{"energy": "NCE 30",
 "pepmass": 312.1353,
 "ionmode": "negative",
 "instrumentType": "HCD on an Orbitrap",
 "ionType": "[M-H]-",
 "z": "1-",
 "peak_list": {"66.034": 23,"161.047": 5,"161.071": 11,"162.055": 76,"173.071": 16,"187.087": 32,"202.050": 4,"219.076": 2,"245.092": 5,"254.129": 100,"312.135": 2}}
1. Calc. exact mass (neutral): 313.1426
2. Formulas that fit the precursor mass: C17H19N3O3 (-0.2 ppm), C9H21ClFN7O2 (-1.1 ppm), C12H19F4N3O2 (+3.9 ppm); 17 CHNOPSFCl formulas within 5 ppm
3. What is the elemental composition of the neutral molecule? C17H19N3O3
4. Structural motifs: amide; lactam; benzene ring
5. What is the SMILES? O=C(COc1ccc2c(c1)NC(=O)CC2)NCCn1cccc1
